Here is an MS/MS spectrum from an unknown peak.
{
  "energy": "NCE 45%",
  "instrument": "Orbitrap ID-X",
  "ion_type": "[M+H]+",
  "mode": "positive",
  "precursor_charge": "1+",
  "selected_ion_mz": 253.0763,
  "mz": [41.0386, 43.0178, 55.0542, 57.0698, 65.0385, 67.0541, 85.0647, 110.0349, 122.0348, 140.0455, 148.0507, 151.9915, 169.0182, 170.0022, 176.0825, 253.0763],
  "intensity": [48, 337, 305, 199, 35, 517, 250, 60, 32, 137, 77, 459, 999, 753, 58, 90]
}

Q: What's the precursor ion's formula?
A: C10H13N4O2S+
Q: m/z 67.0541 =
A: C5H7+
Q: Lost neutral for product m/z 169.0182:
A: C5H8O
Q: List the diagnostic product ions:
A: 57.0698 = butyl cation
Q: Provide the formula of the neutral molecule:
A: C10H12N4O2S
Q: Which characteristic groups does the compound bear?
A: imidazole, pyrimidine
Q: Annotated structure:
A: O=c1[nH]c(=S)n(CC2CCCO2)c2nc[nH]c12
